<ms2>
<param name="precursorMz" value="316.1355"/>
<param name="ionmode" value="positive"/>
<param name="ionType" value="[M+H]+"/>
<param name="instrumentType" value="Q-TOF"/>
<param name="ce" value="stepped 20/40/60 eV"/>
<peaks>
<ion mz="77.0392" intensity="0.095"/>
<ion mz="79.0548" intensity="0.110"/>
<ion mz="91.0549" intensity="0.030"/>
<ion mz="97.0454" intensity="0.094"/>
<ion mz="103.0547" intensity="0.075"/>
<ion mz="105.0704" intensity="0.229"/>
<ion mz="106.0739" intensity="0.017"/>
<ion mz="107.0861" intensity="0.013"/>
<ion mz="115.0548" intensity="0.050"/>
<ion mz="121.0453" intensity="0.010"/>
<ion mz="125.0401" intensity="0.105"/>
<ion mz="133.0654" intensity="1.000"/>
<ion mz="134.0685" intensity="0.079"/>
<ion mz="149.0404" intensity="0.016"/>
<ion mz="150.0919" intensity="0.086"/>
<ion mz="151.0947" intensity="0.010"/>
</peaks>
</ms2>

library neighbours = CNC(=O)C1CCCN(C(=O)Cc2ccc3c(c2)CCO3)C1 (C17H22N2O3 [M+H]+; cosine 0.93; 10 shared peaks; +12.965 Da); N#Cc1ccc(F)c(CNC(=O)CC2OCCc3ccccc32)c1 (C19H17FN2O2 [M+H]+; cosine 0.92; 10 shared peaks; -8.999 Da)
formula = C18H18FNO3
precursor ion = C18H19FNO3+
smiles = CCc1ccccc1C(=O)NC(CC(=O)O)c1ccc(F)cc1
